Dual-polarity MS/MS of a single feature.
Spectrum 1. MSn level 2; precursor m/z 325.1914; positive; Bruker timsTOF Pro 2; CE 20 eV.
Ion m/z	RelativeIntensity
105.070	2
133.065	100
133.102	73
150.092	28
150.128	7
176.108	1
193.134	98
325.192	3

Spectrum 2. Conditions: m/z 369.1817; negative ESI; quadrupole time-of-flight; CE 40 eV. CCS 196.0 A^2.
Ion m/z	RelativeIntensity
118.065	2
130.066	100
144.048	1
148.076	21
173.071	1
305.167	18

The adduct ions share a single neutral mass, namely 324.1841 from 325.1914 as [M+H]+, 324.1835 from 369.1817 as [M+HCOO]-.
- Formula: C20H24N2O2
- Write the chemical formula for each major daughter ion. from the [M+H]+ precursor, 193.134 C11H17N2O+, 150.128 C10H16N+, 150.092 C9H12NO+, 133.102 C10H13+, 133.065 C9H9O+
- In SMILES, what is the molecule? Cc1ccc(CCNC(=O)NC2c3ccccc3CC2O)c(C)c1
